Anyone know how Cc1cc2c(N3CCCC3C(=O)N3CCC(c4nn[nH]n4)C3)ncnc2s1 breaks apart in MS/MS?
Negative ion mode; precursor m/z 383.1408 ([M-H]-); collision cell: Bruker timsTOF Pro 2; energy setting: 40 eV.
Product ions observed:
MEDIUM (5–30 %) at m/z 149.019 / 383.143.
STRONG (> 30 %) at m/z 138.079 / 175.021 / 190.045 / 216.023 / 216.059 / 244.056.
